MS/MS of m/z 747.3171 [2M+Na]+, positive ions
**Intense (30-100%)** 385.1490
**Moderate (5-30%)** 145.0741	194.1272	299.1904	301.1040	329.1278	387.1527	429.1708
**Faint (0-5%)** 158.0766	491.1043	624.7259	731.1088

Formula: C17H23ClN6O
Precursor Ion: C34H46Cl2N12NaO2+
Name: 2-chloro-N-cyclohexyl-N-methyl-4-{[(1-methyl-1H-1,2,3,4-tetrazol-5-yl)methyl]amino}benzamide
Smiles: CN(C(=O)c1ccc(NCc2nnnn2C)cc1Cl)C1CCCCC1
Instrument: Bruker timsTOF Pro 2
Collision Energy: 60 eV
Ccs: 271.6
